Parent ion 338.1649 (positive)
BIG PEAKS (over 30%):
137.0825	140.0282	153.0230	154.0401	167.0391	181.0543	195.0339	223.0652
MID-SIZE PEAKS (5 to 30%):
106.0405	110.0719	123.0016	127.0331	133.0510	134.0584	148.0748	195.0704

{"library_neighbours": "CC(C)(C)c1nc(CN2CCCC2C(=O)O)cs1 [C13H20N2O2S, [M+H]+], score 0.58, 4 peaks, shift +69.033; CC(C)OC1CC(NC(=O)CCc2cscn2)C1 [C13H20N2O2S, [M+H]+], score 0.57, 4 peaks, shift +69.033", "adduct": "[M+H]+", "formula": "C15H23N5O2S", "precursor_ion": "C15H24N5O2S+", "groups": "lactam, tertiary amine, thioether, pyrimidine", "smiles": "CC1CN(CCCNc2ncnc3c2NC(=O)CS3)CCCO1", "instrument": "Bruker timsTOF Pro 2", "collision_energy": "60 eV", "ccs": "180.1"}
